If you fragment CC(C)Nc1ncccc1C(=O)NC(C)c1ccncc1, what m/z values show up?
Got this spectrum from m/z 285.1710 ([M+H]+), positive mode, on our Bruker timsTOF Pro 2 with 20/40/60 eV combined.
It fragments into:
66.034	3
77.039	4	C6H5+
78.034	5	C5H4N+
80.050	4	C5H6N+
93.045	67	C5H5N2+
103.029	7	C6H3N2+
104.049	5	C7H6N+
106.065	15	C7H8N+
118.065	2	C8H8N+
120.056	3	C6H6N3+
121.040	97	C6H5N2O+
122.084	6	C7H10N2+
123.055	5	C6H7N2O+
123.092	7	C7H11N2+
144.068	2	C9H8N2+
145.077	76	C9H9N2+
163.087	100	C9H11N2O+
170.154	7
243.125	18	C13H15N4O+
285.171	86	C16H21N4O+
